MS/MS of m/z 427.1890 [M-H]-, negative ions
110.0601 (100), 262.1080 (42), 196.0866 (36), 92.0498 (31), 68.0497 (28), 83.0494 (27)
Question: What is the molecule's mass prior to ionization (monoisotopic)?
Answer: 428.1961
Question: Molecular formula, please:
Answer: C24H24N6O2
Question: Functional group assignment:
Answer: amide, benzene ring, furan, pyrazole
Question: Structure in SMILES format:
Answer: c1(CNC(=O)CCc2nnc3c4cc(-c5ccc(C)c(C)c5)nn4ccn23)ccc(C)o1
Question: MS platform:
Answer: Orbitrap ID-X
Question: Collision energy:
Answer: NCE 60
